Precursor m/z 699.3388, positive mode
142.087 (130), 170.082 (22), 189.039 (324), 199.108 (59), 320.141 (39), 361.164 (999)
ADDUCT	[2M+Na]+
FORMULA	C19H22N4O2
FRAGMENTS	361.164 C19H22N4NaO2+; 189.039 C6H6N4NaO2+
SMILES	C1CCC(NC(=O)c2nccnc2C(N)=O)c2cc(C(C)C)ccc21
INSTRUMENT	Bruker timsTOF Pro 2
COLLISION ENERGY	60 eV
CCS	259.9
